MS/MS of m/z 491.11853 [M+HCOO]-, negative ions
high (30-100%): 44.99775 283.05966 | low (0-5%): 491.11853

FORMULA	C22H22O10
PRECURSOR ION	C23H23O12-
RDBE	12
NP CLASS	Shikimates and Phenylpropanoids / Isoflavonoids / Pterocarpan
NAME	Trifolirhizin
SMILES	OCC1OC(Oc2ccc3c(c2)OCC2c4cc5c(cc4OC32)OCO5)C(O)C(O)C1O
INSTRUMENT	Orbitrap ID-X
COLLISION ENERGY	NCE 20%
